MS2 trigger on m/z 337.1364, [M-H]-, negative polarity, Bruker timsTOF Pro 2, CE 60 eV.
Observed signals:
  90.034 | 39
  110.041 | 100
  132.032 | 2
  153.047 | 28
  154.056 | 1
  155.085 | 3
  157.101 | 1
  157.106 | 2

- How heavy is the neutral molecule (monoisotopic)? 338.1431
- Possible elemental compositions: C20H19FN2O2 (+1.8 ppm), C20H22N2OS (-4.8 ppm), C14H21F3N2O4 (-4.9 ppm); 52 CHNOPSFCl formulas within 10 ppm
- MolecularFormula: C20H19FN2O2
- What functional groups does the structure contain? amide, benzene ring, aryl fluoride
- What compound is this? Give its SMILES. NC(=O)c1cc(NC(=O)C2CC23CCCc2ccccc23)ccc1F
